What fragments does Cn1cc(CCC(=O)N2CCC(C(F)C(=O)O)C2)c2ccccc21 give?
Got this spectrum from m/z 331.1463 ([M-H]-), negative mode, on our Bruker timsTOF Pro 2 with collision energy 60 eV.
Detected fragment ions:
# +++ [above 30% of base peak]
97.030; 142.066; 156.082; 168.046
# ++ [5-30%]
69.034; 90.036; 92.051; 130.065; 130.069; 130.072; 140.049; 146.061; 153.058; 154.068; 158.097; 169.042; 181.058; 192.080; 193.076; 196.079
Ion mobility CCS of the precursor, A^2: 175.4
